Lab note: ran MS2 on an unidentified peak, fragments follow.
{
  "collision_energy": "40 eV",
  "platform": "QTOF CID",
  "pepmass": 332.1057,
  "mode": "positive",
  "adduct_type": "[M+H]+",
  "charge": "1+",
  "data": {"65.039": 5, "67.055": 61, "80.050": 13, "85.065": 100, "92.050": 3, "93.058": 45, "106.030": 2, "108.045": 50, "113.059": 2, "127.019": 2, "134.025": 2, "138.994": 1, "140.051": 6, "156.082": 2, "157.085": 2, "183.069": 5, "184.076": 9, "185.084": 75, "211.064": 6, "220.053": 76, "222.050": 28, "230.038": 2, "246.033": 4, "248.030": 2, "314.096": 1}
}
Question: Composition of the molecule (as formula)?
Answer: C18H18ClNO3
Question: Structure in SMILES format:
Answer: O=C(Nc1ccccc1Oc1ccccc1Cl)C1CCOCC1
